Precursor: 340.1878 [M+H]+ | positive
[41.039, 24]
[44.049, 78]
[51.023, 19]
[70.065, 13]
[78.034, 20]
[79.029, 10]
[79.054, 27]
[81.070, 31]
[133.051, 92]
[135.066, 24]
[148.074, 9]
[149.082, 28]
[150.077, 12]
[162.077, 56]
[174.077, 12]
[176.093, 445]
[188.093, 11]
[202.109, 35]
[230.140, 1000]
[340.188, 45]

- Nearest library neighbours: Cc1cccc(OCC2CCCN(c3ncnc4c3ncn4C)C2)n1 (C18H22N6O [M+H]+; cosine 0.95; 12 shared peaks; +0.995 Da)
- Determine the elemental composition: C17H21N7O
- Proposed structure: Cc1cnc(OCC2CCCN(c3ncnc4c3cnn4C)C2)nc1
- Which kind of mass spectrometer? Orbitrap ID-X, MSn scans merged into one pseudo-MS2
- Which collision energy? NCE 20/30/40/60 merged
